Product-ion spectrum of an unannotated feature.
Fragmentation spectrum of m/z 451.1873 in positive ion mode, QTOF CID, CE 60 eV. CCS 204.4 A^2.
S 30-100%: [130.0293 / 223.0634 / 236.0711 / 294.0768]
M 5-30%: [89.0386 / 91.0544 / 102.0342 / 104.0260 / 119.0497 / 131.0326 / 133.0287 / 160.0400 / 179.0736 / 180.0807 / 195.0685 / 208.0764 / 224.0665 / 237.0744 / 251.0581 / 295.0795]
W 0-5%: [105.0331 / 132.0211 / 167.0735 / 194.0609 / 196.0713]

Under [M+H]+, neutral M equals 451.1873 - 1.0073 = 450.1800 Da.
Mass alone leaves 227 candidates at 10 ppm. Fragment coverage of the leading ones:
C18H26N8O4S +0.6 ppm, 75%
C17H24FN10O2P -1.1 ppm, 74%
C25H26N2O6 +2.1 ppm, 87%
Fragment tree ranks C25H26N2O6 first (+2.1 ppm, RDBE 14).
Assign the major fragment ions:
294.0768 C17H12NO4+, loss of C8H15NO2
236.0711 C15H10NO2+, loss of C10H17NO4
223.0634 C14H9NO2+, loss of C11H18NO4
160.0400 C9H6NO2+, loss of C16H21NO4
133.0287 C8H5O2+, loss of C17H22N2O4
130.0293 C8H4NO+, loss of C17H23NO5
91.0544 C7H7+, loss of C18H20N2O6; benzyl/tropylium
Assigned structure C1C(C(=O)OCC)CCCN1C(=O)c1cc(CN2C(=O)c3ccccc3C2=O)ccc1OC; molecular formula C25H26N2O6.
